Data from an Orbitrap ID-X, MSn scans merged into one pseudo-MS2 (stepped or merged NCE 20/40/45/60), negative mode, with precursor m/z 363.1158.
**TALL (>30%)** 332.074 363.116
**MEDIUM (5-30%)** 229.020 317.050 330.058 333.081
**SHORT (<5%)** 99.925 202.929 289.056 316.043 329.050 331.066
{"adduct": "[M-H]-", "formula": "C21H20N2O2S", "precursor_ion": "C21H19N2O2S-", "fragments": "333.081 C20H15NO2S-, 332.074 C20H14NO2S-, 330.058 C20H12NO2S-, 317.050 C19H11NO2S-, 229.020 C12H7NO2S-", "rdbe": "13", "smiles": "Cc1cc(O)c(-c2ccc(C(C)CN)cc2)c2c1[nH]c(=O)c1sccc12"}
